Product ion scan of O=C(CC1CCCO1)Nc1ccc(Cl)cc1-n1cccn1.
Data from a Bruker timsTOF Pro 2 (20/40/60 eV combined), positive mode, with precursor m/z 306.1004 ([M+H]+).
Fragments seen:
306.101 Th, 9 (C15H17ClN3O2+); 194.049 Th, 100 (C9H9ClN3+); 192.033 Th, 9 (C9H7ClN3+); 159.080 Th, 9; 158.072 Th, 3 (C9H8N3+); 132.069 Th, 8; 131.061 Th, 3; 71.050 Th, 10 (C4H7O+)
